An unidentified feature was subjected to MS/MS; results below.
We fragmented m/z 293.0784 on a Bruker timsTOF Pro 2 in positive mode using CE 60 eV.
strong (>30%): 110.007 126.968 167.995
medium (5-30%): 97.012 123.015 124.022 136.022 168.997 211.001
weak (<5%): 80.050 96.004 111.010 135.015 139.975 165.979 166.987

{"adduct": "[M+H]+", "precursor_ion": "C14H17N2OS2+", "formula": "C14H16N2OS2", "groups": "amide, thiophene, thiazole", "smiles": "CCC1(CNC(=O)c2cnc(-c3ccsc3)s2)CC1"}
